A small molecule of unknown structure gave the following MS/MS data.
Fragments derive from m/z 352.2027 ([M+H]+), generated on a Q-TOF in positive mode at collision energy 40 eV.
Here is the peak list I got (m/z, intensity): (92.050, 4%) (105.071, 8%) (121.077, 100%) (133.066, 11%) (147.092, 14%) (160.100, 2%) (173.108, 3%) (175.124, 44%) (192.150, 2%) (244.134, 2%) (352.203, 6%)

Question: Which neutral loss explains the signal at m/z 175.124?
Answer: C10H11NO2
Question: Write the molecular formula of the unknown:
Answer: C21H25N3O2
Question: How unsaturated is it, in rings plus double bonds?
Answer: 11
Question: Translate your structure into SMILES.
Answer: n1cc(C)ccc1N1CCC(NC(=O)C2COc3ccccc3C2)CC1
